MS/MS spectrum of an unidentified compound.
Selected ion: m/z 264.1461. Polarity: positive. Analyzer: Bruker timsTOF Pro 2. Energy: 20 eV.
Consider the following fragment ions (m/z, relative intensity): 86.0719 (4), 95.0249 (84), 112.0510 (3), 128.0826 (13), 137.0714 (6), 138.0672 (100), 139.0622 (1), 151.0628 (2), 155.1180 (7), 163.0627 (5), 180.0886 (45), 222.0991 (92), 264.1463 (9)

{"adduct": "[M+H]+", "formula": "C12H17N5O2", "smiles": "Cc1nc(CN(C)C(=O)c2ccnn2C(C)C)no1"}
